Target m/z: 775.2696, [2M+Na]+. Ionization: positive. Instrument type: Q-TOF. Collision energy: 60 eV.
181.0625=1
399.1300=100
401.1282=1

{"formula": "C20H19F3N2O2", "precursor_ion": "C40H38F6N4NaO4+", "rdbe": "11", "smiles": "O=C(C1c2ccccc2Oc2ccccc21)N1CCN(CC(F)(F)F)CC1", "name": "1-(2,2,2-trifluoroethyl)-4-(9H-xanthene-9-carbonyl)piperazine"}
